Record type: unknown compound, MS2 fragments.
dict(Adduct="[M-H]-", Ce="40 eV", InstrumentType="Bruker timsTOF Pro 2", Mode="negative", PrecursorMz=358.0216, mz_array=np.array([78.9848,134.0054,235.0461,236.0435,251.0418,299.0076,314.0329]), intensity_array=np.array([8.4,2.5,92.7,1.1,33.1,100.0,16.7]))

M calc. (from [M-H]-): 358.0216 + 1.0073 = 359.0289 Da
Accurate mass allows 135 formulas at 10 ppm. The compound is C17H13NO4S2 (+0.8 ppm, 12 rings plus double bonds).
Fragment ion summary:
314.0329 C16H12NO2S2-, loss of carbon dioxide (CO2)
299.0076 C15H9NO2S2-, loss of C2H3O2
78.9848 CH3O2S-, loss of C16H9NO2S
Suggested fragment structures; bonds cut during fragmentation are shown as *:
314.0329 *c1cccc(-c2nc(-c3ccc(S(C)(=O)=O)cc3)cs2)c1
299.0076 *c1cccc(-c2nc(-c3ccc(S(*)(=O)=O)cc3)cs2)c1
78.9848 *S(C)(=O)=O
Hence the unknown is c1(S(C)(=O)=O)ccc(-c2csc(-c3cccc(C(=O)O)c3)n2)cc1, corresponding to C17H13NO4S2.
